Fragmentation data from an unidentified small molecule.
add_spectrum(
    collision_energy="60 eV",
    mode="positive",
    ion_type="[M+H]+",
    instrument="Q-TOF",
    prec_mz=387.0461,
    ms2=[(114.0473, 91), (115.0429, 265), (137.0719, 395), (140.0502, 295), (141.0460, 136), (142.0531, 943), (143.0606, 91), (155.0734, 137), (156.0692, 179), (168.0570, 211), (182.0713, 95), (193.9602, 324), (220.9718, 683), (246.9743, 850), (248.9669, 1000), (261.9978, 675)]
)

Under [M+H]+, neutral M equals 387.0461 - 1.0073 = 386.0388 Da.
Allowing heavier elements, C17H15BrN4O2 fits at +2.6 ppm (RDBE 12).
Fragments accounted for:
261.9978 C11H9BrN3+, loss of C6H7NO2
248.9669 C10H6BrN2O+, loss of C7H10N2O
220.9718 C9H6BrN2+, loss of C8H10N2O2
182.0713 C11H8N3+, loss of C6H8BrNO2
168.0570 C10H6N3+, loss of C7H10BrNO2
142.0531 C9H6N2+, loss of C8H10BrN2O2
141.0460 C9H5N2+, loss of C8H11BrN2O2
137.0719 C7H9N2O+, loss of C10H7BrN2O
115.0429 C8H5N+, loss of C9H11BrN3O2
Fragment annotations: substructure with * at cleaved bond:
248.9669 *C(=O)c1ccc(-n2cc(Br)cn2)cc1
220.9718 *c1ccc(-n2cc(Br)cn2)cc1
142.0531 *c1ccc(-n2cc(*)cn2)cc1
141.0460 *c1ccc(-n2cc(*)cn2)cc1
Conclusion: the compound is COc1ccc(N(C)C(=O)c2ccc(-n3cc(Br)cn3)cc2)cn1, formula C17H15BrN4O2.
